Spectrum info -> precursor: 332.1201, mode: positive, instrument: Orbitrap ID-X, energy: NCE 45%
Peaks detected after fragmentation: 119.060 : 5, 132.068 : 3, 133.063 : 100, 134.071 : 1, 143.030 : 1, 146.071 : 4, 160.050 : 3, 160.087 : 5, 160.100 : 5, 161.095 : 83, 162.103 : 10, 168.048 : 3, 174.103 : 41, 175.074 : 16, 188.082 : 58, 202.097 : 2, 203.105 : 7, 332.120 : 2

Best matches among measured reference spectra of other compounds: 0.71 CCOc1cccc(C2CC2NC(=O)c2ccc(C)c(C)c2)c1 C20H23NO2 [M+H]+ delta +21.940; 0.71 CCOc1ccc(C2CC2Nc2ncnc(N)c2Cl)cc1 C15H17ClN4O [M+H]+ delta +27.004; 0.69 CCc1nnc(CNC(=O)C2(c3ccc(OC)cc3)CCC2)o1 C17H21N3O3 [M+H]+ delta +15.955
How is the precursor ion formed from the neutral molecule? [M+H]+
Exact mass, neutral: 331.1132
Formula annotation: C17H15F2N3O2
What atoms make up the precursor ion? C17H16F2N3O2+
What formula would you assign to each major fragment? 203.105 C11H13N3O+, 188.082 C10H10N3O+, 175.074 C9H9N3O+, 174.103 C10H12N3+, 162.103 C9H12N3+, 161.095 C9H11N3+, 133.063 C7H7N3+, 119.060 C7H7N2+
Structure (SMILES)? CCn1c(NC(=O)COc2ccc(F)cc2F)nc2ccccc21
